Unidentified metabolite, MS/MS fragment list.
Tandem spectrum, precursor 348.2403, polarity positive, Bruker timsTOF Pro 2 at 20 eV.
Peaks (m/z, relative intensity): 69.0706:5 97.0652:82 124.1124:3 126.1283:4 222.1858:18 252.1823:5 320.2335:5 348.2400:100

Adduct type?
[M+H]+
Give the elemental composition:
C18H29N5O2
Molecular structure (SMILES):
CCC1(C(=O)N2CCC(NC(=O)Cn3ccnn3)CC(C)(C)C2)CC1
Which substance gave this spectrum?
N-[1-(1-ethylcyclopropanecarbonyl)-6,6-dimethylazepan-4-yl]-2-(1H-1,2,3-triazol-1-yl)acetamide
